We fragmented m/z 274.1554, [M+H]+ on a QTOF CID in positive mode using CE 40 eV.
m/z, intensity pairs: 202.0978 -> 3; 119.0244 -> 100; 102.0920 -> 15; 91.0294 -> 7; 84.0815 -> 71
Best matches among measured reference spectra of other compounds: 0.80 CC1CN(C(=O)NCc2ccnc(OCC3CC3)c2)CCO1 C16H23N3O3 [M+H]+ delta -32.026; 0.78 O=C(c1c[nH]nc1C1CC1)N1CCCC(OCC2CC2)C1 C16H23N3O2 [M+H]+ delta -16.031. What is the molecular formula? C15H19N3O2. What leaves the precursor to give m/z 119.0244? C9H17NO. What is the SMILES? N#Cc1cc(C(=O)N2CCCC(OCC3CC3)C2)c[nH]1.
